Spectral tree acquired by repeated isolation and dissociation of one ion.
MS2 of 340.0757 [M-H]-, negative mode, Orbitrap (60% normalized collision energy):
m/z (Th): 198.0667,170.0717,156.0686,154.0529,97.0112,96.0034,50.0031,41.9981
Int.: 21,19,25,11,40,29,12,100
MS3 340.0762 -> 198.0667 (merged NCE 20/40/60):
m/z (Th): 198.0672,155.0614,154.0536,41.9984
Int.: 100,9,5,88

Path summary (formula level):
C17H14N3O3S- -(C6H6O2S)-> C11H8N3O-
Which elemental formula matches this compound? C17H15N3O3S
Annotated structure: O=C(Cc1cccs1)NCc1cccc(-n2ccc(C(=O)O)n2)c1
